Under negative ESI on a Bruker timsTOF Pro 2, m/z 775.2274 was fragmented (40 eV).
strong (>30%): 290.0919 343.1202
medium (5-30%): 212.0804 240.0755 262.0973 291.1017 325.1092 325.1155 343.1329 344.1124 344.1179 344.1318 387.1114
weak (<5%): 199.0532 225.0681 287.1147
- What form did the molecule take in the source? [2M-H]-
- Neutral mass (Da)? 388.1172
- Write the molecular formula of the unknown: C21H16N4O4
- Which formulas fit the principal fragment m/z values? 343.1202 C20H15N4O2-, 325.1092 C20H13N4O-, 290.0919 C17H12N3O2-
- Best-matching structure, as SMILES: c12nc(=O)c(-c3ccccc3)nn1C1(C(=O)O)CCC(=O)N1c1c(C)cccc1-2
